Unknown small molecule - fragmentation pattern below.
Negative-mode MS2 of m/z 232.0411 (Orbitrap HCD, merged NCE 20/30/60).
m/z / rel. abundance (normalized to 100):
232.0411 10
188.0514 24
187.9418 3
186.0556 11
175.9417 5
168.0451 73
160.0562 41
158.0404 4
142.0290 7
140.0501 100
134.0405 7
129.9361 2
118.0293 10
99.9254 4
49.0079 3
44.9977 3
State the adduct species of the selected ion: [M-H]-
Which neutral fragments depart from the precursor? CO2 (carbon dioxide) to 188.0514
Predicted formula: C12H8FNO3
Structure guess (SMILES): c1cccc(-n2cc(C(=O)O)ccc2=O)c1F
